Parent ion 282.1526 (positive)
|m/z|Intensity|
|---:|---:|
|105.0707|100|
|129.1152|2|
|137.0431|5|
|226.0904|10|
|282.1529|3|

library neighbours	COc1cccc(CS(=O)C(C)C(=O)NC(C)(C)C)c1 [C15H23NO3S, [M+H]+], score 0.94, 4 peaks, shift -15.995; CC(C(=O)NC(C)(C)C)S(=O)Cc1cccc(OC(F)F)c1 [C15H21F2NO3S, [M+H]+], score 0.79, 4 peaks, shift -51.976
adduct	[M+H]+
formula	C15H23NO2S
fragments	226.0904 C11H16NO2S+; 137.0431 C8H9S+; 105.0707 C8H9+
neutral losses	C4H8 (butene) to 226.0904
rdbe	5
smiles	c1(CS(=O)C(C)C(=O)NC(C)(C)C)cccc(C)c1
name	N-tert-butyl-2-[(3-methylphenyl)methanesulfinyl]propanamide
instrument	Bruker timsTOF Pro 2
collision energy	20 eV
ccs	163.8
